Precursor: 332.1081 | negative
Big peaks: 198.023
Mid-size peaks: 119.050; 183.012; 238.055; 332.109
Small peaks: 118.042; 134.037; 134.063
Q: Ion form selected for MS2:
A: [M-H]-
Q: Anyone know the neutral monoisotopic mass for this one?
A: 333.1147
Q: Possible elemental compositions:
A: C16H19N3O3S (+2.0 ppm), C10H20N7O2PS (+5.1 ppm), C12H25ClFNO4S (-6.9 ppm); 67 CHNOPSFCl formulas within 10 ppm
Q: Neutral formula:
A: C16H19N3O3S
Q: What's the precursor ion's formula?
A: C16H18N3O3S-
Q: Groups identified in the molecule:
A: sulfonamide, benzene ring, imidazole
Q: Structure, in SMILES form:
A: Cc1cn2c(n1)CCC(NS(=O)(=O)c1ccc3c(c1)CCO3)C2
Q: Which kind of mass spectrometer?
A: Bruker timsTOF Pro 2
Q: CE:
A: 40 eV
Q: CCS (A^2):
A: 182.7
